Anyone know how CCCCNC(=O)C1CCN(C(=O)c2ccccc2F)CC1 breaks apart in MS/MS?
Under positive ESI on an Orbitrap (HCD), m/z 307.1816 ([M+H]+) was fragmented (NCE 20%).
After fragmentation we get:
74.0964,0.23 = C4H12N+ / 123.0241,0.53 = C7H4FO+ / 124.1120,0.11 = C8H14N+ / 167.1543,0.06 = C10H19N2+ / 206.0975,0.72 = C12H13FNO+ / 234.0925,0.55 = C13H13FNO2+ / 307.1815,1.00 = C17H24FN2O2+
